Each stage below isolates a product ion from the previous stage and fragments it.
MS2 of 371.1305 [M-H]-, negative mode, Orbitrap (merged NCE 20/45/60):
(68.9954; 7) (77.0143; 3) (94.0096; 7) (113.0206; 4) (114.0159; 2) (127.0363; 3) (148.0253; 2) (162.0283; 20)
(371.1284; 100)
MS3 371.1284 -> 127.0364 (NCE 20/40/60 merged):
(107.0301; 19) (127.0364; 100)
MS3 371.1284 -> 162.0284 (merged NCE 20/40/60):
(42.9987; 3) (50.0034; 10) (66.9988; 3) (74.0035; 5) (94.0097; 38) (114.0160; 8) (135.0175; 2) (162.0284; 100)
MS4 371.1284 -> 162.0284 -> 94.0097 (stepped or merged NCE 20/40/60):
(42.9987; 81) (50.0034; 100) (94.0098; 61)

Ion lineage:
C17H16F5N4- -(C10H11F3N4)-> C7H5F2-
C17H16F5N4- -(C12H13F2N)-> C5H3F3N3-
{"formula": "C17H17F5N4", "class": "Piperidines / Benzylpiperidines", "smiles": "C1CN(Cc2ccc(F)c(F)c2)CCC1Nc1ccc(C(F)(F)F)nn1"}
